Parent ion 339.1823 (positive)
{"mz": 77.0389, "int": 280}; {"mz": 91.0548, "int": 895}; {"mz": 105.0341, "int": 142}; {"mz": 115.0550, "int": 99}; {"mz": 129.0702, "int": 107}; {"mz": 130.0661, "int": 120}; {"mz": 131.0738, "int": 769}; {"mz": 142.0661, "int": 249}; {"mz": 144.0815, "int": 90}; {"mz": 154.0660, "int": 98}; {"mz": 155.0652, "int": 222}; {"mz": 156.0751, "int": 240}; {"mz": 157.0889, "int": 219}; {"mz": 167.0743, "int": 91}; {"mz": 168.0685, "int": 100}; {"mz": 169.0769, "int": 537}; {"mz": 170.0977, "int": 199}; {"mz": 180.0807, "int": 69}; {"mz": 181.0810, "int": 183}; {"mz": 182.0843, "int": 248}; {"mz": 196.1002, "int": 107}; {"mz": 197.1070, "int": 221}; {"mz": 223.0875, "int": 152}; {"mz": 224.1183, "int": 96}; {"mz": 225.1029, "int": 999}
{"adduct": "[M+H]+", "formula": "C19H22N4O2", "diagnostic_ions": "77.0389 = phenyl", "name": "1-[1-(4-methylphenyl)-1H,4H,5H,6H-cyclopenta[c]pyrazole-3-carbonyl]-1,4-diazepan-5-one", "smiles": "c1(C)ccc(-n2nc(C(=O)N3CCNC(=O)CC3)c3c2CCC3)cc1", "instrument": "Bruker timsTOF Pro 2", "collision_energy": "60 eV", "ccs": "182.8"}
